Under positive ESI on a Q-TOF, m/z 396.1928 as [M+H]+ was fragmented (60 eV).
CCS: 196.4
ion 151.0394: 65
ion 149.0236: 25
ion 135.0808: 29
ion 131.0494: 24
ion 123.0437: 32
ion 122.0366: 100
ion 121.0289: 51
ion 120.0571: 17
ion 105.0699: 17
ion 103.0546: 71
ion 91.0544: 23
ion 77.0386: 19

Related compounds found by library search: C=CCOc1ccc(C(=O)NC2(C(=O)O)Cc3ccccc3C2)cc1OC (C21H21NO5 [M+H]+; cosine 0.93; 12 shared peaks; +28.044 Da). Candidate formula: C22H25N3O4. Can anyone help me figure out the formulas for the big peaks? 151.0394 C8H7O3+, 121.0289 C7H5O2+, 103.0546 C8H7+. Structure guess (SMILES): C=CCOc1ccc(C(=O)N2CCC(C(=O)Nc3ccccn3)CC2)cc1OC.
